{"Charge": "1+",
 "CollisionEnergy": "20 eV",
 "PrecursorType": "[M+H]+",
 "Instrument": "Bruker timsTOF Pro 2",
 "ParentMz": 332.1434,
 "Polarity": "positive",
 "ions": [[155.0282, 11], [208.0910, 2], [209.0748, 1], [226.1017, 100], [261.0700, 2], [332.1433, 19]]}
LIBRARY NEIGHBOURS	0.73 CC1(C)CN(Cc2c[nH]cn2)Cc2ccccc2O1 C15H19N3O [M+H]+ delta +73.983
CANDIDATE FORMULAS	C14H22FN3O3S (-1.4 ppm), C17H21N3O2S (+2.0 ppm), C13H21N3O7 (-5.5 ppm), C9H17F4N7O2 (-5.6 ppm), C14H25N3O2S2 (-8.1 ppm); 53 CHNOPSFCl formulas within 10 ppm
FORMULA	C17H21N3O2S
RDBE	9
SMILES	CCNc1nc(C(=O)N2Cc3ccccc3OC(C)(C)C2)cs1
